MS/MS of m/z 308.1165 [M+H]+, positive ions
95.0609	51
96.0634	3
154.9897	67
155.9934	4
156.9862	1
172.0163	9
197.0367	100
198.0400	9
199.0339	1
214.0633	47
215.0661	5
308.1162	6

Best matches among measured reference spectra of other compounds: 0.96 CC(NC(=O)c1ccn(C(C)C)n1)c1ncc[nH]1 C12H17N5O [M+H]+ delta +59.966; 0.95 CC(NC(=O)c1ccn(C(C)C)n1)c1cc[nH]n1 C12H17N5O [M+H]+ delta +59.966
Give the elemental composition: C15H18ClN3O2
Annotate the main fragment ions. 214.0633 C10H13ClNO2+, 197.0367 C10H10ClO2+, 172.0163 C7H7ClNO2+, 154.9897 C7H4ClO2+, 95.0609 C5H7N2+
Inferred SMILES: CC(C)Oc1ccc(C(=O)NC(C)c2cc[nH]n2)c(Cl)c1
Which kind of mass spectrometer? Bruker timsTOF Pro 2
Which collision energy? 20 eV
Collision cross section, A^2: 173.9
